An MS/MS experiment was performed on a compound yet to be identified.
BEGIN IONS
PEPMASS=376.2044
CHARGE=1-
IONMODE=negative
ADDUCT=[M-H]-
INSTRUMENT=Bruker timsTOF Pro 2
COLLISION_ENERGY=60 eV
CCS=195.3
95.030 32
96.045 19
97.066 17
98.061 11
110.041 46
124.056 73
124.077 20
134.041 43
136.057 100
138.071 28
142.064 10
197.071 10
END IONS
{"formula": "C20H28FN3O3", "smiles": "CCN1CCN(c2ccc(F)cc2C(C)NC(=O)C2(C(=O)O)CCC2)CC1"}
